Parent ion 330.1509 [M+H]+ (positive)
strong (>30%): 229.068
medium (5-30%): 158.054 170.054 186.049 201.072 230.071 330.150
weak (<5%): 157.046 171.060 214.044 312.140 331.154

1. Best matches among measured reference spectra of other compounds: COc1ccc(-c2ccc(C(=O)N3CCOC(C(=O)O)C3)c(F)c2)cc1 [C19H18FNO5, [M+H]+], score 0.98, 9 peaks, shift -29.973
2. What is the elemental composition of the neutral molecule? C19H20FNO3
3. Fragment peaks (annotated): 229.068 C14H10FO2+; 214.044 C13H7FO2+; 201.072 C13H10FO+; 186.049 C12H7FO+; 170.054 C12H7F+; 158.054 C11H7F+; 157.046 C11H6F+
4. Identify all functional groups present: amide; alcohol; methoxy; benzene ring; piperidine; aryl fluoride
5. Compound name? 1-{3-fluoro-4'-methoxy-[1,1'-biphenyl]-4-carbonyl}piperidin-3-ol
6. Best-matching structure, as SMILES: C1CCC(O)CN1C(=O)c1ccc(-c2ccc(OC)cc2)cc1F
7. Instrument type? Bruker timsTOF Pro 2
8. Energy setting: 20/40/60 eV combined
9. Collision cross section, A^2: 180.9
